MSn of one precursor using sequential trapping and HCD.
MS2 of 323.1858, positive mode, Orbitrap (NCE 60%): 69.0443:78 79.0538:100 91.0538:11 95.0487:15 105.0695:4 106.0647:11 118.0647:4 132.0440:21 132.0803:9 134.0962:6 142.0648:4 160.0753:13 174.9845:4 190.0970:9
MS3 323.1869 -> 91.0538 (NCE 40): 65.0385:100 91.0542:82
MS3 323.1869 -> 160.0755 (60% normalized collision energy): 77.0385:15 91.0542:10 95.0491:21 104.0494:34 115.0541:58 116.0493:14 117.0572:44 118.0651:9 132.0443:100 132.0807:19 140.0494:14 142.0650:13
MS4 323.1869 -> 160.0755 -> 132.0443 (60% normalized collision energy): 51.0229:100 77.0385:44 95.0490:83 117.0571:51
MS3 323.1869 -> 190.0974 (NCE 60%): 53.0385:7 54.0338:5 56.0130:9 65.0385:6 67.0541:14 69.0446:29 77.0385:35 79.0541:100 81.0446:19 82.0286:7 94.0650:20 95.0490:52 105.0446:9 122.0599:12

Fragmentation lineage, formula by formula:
C19H23N4O+ -(C12H16N4O)-> C7H7+
C19H23N4O+ -(C9H13N3)-> C10H10NO+ -(C2H4)-> C8H6NO+
C19H23N4O+ -(C9H11N)-> C10H12N3O+
- Ion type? [M+H-H2O]+
- Based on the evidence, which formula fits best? C19H24N4O2
- Resolved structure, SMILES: O=C(NC1CC(Cn2cccn2)CC1O)N1CCCc2ccccc21
